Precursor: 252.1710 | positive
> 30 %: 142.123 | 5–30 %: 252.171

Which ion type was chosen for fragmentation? [M+H]+
Formulas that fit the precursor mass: C13H21N3O2 (+1.4 ppm), C8H22ClN7 (+4.8 ppm), C11H26NO3P (-5.2 ppm), C12H26ClNO2 (-5.9 ppm); 5 CHNOPSFCl formulas within 10 ppm
Which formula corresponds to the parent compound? C13H21N3O2
Rings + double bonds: 5
Inferred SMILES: c1(C)cc(O)nc(C(C)N(C)CC2CCCO2)n1
Instrument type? Bruker timsTOF Pro 2
Energy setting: 20 eV
CCS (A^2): 157.0
